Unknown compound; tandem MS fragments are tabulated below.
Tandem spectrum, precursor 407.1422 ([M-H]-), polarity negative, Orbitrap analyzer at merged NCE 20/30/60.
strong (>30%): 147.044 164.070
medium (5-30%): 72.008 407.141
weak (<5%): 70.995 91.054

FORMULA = C23H24N2O3S
SMILES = c1cc(-c2nc(CC(=O)NC(Cc3ccccc3)C(=O)O)cs2)ccc1C(C)C
